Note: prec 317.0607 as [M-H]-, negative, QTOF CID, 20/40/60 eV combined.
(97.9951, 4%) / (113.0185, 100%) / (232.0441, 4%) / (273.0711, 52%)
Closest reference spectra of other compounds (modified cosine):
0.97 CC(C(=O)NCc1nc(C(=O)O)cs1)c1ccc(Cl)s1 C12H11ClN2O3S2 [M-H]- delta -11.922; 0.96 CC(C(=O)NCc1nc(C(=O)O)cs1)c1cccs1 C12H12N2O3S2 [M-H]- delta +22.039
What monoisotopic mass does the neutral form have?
318.0674
Formula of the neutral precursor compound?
C15H14N2O4S
Note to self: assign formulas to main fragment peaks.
273.0711 C14H13N2O2S-, 113.0185 C4H5N2S-
NEUTRAL_LOSSES:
CO2 (carbon dioxide) to 273.0711
Compound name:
2-{[(3,4-dihydro-2H-1-benzopyran-4-yl)formamido]methyl}-1,3-thiazole-4-carboxylic acid
SMILES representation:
C1CC(C(=O)NCc2nc(C(=O)O)cs2)c2ccccc2O1
